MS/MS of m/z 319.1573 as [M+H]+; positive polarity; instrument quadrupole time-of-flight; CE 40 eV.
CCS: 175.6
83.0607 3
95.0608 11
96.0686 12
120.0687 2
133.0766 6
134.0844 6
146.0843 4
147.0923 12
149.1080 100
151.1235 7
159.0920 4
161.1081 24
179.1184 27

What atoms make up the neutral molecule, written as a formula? C16H19FN4O2
Fragment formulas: 179.1184 C10H15N2O+; 151.1235 C9H15N2+; 134.0844 C8H10N2+; 96.0686 C5H8N2+; 95.0608 C5H7N2+
2D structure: c1(F)ccc(C(=O)NC(c2nccn2C)C2CCOCC2)nc1
Putative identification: 5-fluoro-N-[(1-methyl-1H-imidazol-2-yl)(oxan-4-yl)methyl]pyridine-2-carboxamide
